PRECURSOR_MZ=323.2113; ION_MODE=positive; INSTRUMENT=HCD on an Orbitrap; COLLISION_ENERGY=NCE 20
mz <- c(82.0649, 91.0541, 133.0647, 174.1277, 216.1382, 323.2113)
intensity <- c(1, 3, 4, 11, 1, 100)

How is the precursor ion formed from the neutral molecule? [M+H]+. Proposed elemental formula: C21H26N2O. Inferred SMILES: Cc1cc(C)cc(C(=O)NC2CCN(Cc3ccccc3)CC2)c1.
